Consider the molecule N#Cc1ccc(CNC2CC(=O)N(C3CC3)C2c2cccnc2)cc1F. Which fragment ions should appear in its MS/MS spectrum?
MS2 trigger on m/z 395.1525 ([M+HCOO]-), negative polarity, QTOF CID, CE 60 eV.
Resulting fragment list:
78.0349	4	C5H4N-
116.0502	37	C8H6N-
120.0249	18	C7H3FN-
141.0467	19
143.0595	11
144.0445	5	C9H6NO-
153.0461	2	C10H5N2-
157.0753	5
158.0484	100	C9H6N2O-
171.0553	33	C10H7N2O-
171.0874	3
184.0670	5
199.0825	7
199.0879	6	C12H11N2O-
Collision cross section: 194.1
